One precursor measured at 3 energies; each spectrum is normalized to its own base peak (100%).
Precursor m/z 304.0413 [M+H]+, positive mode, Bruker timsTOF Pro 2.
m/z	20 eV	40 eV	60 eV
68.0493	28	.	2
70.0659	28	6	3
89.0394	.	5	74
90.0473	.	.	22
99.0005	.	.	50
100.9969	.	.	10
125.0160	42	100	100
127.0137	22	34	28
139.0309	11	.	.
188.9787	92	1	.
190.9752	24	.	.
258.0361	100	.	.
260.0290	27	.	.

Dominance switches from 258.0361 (C11H13ClNO2S+) to 125.0160 (C7H6Cl+) across the collision energy range.
fragments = 258.0361 C11H13ClNO2S+, 188.9787 C7H6ClO2S+, 125.0160 C7H6Cl+, 90.0473 C7H6+, 89.0394 C7H5+, 70.0659 C4H8N+, 68.0493 C4H6N+
formula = C12H14ClNO4S
smiles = C=CCN(CC(=O)O)S(=O)(=O)c1cc(Cl)ccc1C
